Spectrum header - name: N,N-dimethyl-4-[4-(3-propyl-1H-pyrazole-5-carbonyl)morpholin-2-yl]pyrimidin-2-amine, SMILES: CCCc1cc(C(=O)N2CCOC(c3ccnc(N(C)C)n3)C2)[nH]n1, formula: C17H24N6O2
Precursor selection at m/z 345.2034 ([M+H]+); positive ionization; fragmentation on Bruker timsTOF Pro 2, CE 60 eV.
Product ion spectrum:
# Big peaks (above 30% of base peak)
136.088 [C7H10N3+]; 137.072 [C7H9N2O+]
# Mid-size peaks (5-30%)
108.033; 138.103 [C7H12N3+]
# Small peaks (below 5%)
80.038 [C4H4N2+]; 107.049; 166.098 [C8H12N3O+]
